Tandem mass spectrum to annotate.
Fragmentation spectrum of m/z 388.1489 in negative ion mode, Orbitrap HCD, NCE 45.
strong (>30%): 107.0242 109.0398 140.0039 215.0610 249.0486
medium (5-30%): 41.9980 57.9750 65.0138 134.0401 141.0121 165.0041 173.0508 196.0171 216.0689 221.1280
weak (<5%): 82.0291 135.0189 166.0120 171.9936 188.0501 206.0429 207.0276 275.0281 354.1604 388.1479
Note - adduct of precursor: [M-H]-. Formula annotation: C20H24FN3O2S. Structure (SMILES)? O=C(Cc1cc(=O)nc(SCc2ccc(F)cc2)[nH]1)NCC1CCCCC1.
